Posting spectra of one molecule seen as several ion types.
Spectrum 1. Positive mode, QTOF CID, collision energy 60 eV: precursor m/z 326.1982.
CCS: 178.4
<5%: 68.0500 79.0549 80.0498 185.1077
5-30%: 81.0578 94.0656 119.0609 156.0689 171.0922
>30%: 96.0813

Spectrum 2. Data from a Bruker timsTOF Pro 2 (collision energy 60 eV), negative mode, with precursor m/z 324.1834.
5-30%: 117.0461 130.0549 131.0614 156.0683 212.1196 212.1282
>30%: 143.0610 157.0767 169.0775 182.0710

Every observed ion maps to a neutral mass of 325.1909 from 326.1982 as [M+H]+, 325.1907 from 324.1834 as [M-H]-.
Question: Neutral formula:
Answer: C18H23N5O
Question: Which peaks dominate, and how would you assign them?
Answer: from the [M-H]- precursor, 169.0775 C11H9N2-; 157.0767 C10H9N2-; 156.0683 C10H8N2-; 143.0610 C9H7N2-; 131.0614 C8H7N2-
Question: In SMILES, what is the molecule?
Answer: CCCc1noc(CN2CCC(c3nc4ccccc4[nH]3)CC2)n1
